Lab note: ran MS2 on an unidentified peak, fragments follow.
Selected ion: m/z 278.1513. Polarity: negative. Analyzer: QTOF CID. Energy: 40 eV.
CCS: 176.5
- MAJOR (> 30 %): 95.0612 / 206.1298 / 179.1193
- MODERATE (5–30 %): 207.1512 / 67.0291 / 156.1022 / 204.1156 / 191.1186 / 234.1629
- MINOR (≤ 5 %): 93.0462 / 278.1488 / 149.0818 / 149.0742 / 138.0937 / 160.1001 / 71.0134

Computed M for [M-H]-: 278.1513 + 1.0073 = 279.1586
The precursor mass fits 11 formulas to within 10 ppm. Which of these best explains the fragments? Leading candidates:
C14H21N3O3 +1.0 ppm, 99%
C9H22ClN7O +4.1 ppm, 66%
C8H22N7O2P +4.7 ppm, 99%
C12H18FN7 -7.9 ppm, 96%
C12H20F3N3O +9.8 ppm, 71%
Rather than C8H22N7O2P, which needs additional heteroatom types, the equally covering C14H21N3O3 is selected (+1.0 ppm, RDBE 6).
The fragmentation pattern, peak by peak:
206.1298 C11H16N3O-, loss of C3H4O2
179.1193 C10H15N2O-, loss of C4H5NO2
156.1022 C8H14NO2-, loss of C6H6N2O
95.0612 C5H7N2-, loss of C9H13NO3
67.0291 C3H3N2-, loss of C11H17NO3
Substructures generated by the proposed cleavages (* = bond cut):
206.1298 *C1CCCCN1C(=O)c1cnn(CC)c1
156.1022 *N1CCCCC1CCC(=O)O
95.0612 *c1cnn(CC)c1
67.0291 *c1cnn(*)c1
Answer: C14H21N3O3, CCn1cc(C(=O)N2CCCCC2CCC(=O)O)cn1
